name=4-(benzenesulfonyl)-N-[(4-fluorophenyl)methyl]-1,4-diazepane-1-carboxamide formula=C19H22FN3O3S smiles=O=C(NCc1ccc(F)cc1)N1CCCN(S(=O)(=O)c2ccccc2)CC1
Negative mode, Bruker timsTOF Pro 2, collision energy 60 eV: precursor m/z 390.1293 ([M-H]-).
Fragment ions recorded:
141.001: 100 [C6H5O2S-]
156.011: 53
156.016: 13
182.027: 9
